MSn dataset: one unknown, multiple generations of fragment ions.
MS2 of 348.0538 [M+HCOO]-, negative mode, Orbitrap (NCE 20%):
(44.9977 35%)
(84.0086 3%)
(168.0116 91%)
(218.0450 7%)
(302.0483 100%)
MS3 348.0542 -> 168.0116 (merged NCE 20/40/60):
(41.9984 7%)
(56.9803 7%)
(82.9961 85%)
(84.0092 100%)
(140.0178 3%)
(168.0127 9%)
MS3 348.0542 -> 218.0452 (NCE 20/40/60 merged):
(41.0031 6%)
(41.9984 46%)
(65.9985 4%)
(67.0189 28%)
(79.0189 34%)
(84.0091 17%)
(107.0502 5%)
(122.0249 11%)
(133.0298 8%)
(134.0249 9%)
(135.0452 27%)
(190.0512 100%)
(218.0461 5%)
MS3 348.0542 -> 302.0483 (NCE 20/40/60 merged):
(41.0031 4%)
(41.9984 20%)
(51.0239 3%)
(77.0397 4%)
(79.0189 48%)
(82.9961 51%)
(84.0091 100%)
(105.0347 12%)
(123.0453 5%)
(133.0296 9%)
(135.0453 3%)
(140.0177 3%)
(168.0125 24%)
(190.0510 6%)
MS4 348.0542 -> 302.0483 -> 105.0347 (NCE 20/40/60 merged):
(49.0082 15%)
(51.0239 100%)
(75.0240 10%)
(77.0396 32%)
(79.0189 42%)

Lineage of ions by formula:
C16H14NO6S- -(C9H8O4)-> C7H6NO2S-
C16H14NO6S- -(C5H6O2S)-> C11H8NO4-
C16H14NO6S- -(CH2O2)-> C15H12NO4S- -(C8H7NO3S)-> C7H5O-
formula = C15H13NO4S
smiles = O=C(NCC(O)c1ccc(-c2ccco2)o1)c1cccs1
